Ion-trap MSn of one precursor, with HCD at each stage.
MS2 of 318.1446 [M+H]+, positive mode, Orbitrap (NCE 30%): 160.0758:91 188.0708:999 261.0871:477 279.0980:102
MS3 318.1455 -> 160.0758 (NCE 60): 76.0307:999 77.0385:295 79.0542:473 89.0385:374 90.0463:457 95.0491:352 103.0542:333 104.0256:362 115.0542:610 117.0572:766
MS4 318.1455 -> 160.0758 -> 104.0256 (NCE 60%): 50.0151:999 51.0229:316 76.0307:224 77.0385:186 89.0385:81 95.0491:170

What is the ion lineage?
C16H20N3O4+ -(C6H10N2O3)-> C10H10NO+ -(C3H6N)-> C7H4O+
MolecularFormula: C16H19N3O4. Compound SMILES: C1COC(C(N)=O)CN1C(=O)c1ccc(C(=O)NC2CC2)cc1.
